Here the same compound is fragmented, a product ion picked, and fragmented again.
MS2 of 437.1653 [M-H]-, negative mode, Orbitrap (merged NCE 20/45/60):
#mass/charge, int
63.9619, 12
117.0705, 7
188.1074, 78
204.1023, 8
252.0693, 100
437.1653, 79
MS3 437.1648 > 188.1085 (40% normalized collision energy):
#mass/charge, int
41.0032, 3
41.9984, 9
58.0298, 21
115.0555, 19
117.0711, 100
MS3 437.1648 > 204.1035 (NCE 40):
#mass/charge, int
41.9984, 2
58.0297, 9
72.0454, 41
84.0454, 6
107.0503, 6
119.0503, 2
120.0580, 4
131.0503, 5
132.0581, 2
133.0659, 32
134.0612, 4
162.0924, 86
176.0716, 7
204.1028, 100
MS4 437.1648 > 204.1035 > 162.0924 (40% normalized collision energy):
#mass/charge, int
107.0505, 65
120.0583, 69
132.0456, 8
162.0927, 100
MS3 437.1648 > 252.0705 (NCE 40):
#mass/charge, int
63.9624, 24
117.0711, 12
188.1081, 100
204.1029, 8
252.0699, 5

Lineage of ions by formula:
C23H25N4O3S- -(C11H11N3O2S)-> C12H14NO-
C23H25N4O3S- -(C11H11N3)-> C12H14NO3S-
Empirical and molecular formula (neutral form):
C23H26N4O3S
What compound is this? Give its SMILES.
CC(=O)N1CCc2ccc(S(=O)(=O)Nc3cc(-c4cc(C)cc(C)c4)[nH]n3)cc2CC1
